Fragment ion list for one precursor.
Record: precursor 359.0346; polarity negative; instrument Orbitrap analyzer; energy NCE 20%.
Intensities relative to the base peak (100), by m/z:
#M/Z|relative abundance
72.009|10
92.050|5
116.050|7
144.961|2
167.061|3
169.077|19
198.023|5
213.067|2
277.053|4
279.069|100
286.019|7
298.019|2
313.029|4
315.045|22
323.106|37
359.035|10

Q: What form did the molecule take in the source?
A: [M-H]-
Q: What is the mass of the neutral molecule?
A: 360.0432
Q: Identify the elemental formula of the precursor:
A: C18H13Cl2N2O2-
Q: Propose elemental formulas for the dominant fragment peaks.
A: 315.045 C17H13Cl2N2-; 279.069 C17H12ClN2-; 169.077 C11H9N2-; 116.050 C8H6N-; 72.009 C2H2NO2-
Q: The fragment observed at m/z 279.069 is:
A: C17H12ClN2-
Q: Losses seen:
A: CO2 (carbon dioxide) to 315.045
Q: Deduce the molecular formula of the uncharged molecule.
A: C18H14Cl2N2O2
Q: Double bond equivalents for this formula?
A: 12
Q: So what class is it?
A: Harmala alkaloids
Q: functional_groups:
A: carboxylic acid, secondary amine, benzene ring, indole, aryl chloride
Q: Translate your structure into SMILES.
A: O=C(O)C1Cc2c([nH]c3ccccc23)C(c2ccc(Cl)cc2Cl)N1
Q: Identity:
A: GNF-Pf-4188
